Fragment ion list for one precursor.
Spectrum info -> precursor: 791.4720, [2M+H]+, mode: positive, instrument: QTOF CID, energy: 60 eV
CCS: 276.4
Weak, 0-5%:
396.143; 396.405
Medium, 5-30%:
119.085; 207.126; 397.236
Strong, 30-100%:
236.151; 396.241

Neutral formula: C22H29N5O2
What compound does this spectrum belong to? 1-[7-(1-methyl-1H-1,2,4-triazole-3-carbonyl)-2,7-diazaspiro[4.4]nonan-2-yl]-3-phenylpentan-1-one
Can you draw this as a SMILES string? CCC(CC(=O)N1CCC2(CCN(C(=O)c3ncn(C)n3)C2)C1)c1ccccc1
